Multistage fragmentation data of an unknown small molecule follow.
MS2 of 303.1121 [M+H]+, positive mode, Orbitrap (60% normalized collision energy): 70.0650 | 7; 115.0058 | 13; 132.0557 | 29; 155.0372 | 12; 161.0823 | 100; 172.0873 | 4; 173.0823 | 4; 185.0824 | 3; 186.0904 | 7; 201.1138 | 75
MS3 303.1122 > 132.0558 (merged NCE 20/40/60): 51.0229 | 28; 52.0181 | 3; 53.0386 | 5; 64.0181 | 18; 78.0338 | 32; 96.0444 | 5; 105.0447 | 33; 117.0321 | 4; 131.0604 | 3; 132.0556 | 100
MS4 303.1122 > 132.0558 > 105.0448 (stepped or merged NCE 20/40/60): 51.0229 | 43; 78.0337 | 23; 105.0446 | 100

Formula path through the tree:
C14H16ClN6+ -(C7H10ClN3)-> C7H6N3+ -(CHN)-> C6H5N2+
1. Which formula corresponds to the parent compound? C14H15ClN6
2. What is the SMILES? Cn1ccc2c(N3CC(Cn4cc(Cl)cn4)C3)ncnc21
3. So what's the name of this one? 4-chloro-1-[(1-{7-methyl-7H-pyrrolo[2,3-d]pyrimidin-4-yl}azetidin-3-yl)methyl]-1H-pyrazole
